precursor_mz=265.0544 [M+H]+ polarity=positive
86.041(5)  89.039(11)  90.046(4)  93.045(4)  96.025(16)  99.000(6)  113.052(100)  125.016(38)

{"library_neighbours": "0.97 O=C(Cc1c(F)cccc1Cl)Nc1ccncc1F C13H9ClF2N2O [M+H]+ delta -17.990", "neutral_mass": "264.0466", "formula": "C13H10ClFN2O", "groups": "amide; benzene ring; pyridine; aryl fluoride; aryl chloride", "smiles": "c1(Cl)ccccc1CC(=O)Nc1ccncc1F", "name": "2-(2-chlorophenyl)-N-(3-fluoropyridin-4-yl)acetamide", "instrument": "Bruker timsTOF Pro 2", "collision_energy": "60 eV", "ccs": "156.6"}
